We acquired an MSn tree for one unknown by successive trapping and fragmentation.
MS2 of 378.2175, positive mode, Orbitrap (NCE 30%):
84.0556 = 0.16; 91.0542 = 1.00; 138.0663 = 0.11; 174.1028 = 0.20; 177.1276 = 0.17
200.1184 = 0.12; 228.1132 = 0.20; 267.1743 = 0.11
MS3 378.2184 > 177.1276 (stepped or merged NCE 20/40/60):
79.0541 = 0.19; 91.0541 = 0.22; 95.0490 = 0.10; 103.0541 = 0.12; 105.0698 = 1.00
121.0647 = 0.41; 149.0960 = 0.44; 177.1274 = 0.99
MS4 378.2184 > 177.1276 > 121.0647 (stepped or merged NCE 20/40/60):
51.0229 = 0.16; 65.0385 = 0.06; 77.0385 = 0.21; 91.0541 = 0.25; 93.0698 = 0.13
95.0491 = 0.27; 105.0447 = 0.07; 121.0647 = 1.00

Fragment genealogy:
C23H28N3O2+ -(C11H11N3O)-> C12H17O+ -(C4H8)-> C8H9O+
{"adduct": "[M+H]+", "formula": "C23H27N3O2", "smiles": "Cc1ccc(C(C)C)c(OC(C)C(=O)Nc2ccnn2Cc2ccccc2)c1"}
